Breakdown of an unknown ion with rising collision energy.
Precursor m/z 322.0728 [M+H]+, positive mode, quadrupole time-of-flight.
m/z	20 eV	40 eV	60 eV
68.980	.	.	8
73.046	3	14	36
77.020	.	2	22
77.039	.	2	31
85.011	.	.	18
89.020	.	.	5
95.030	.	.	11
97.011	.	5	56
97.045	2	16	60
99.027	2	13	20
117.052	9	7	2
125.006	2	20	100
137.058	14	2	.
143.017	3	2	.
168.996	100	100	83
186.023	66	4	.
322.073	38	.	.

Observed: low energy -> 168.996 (C7H5O3S+) base peak; high energy -> 125.006 (C6H5OS+) base peak.
1. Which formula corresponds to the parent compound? C13H14F3NO3S
2. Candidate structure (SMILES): Cc1cc(C(=O)NC(CC(F)(F)F)C2CC2)sc1C(=O)O
